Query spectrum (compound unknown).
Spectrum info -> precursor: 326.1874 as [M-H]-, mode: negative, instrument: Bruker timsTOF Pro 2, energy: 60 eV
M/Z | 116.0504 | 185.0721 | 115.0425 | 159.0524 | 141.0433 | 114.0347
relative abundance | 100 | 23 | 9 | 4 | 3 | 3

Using [M-H]-, the arithmetic 326.1874 + 1.0073 gives 327.1947 Da for M.
formula_candidates=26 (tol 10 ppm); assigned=C19H25N3O2; error=0.0 ppm; rdbe=9
Proposed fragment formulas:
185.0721 C11H9N2O-, loss of C8H15NO
116.0504 C8H6N-, loss of C11H18N2O2
115.0425 C8H5N-, loss of C11H19N2O2
Rough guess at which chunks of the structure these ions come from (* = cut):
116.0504 *c1ccc2[nH]ccc2c1
115.0425 *c1ccc2[nH]ccc2c1
This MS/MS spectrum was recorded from O=C(NC1CCN(CC2CCOC2)CC1)c1ccc2[nH]ccc2c1, which has the formula C19H25N3O2.
